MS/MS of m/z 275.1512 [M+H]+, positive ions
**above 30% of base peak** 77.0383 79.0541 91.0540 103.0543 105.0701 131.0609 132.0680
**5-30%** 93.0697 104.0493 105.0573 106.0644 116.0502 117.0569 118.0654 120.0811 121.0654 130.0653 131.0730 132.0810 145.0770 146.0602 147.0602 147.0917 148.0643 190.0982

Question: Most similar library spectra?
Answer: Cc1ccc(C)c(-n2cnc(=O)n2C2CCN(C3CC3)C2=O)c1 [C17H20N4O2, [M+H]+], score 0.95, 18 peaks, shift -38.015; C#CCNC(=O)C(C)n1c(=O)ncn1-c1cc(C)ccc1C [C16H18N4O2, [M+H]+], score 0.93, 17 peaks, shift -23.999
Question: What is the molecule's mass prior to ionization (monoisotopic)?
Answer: 274.1430
Question: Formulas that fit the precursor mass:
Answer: C14H18N4O2 (+3.5 ppm), C14H26OS2 (+5.2 ppm), C9H19ClN8 (+6.6 ppm), C9H18F4N4O (+8.2 ppm), C9H16F2N8 (-9.8 ppm); 14 CHNOPSFCl formulas within 10 ppm
Question: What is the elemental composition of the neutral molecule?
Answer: C14H18N4O2
Question: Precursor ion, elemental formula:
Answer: C14H19N4O2+
Question: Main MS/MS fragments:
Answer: 105.0701 C8H9+; 103.0543 C8H7+; 93.0697 C7H9+; 91.0540 C7H7+; 77.0383 C6H5+
Question: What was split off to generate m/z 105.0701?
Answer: C6H10N4O2
Question: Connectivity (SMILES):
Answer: CCC(C(N)=O)n1c(=O)ncn1-c1cc(C)ccc1C
Question: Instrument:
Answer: Bruker timsTOF Pro 2
Question: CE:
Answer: 60 eV
Question: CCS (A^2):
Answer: 165.8
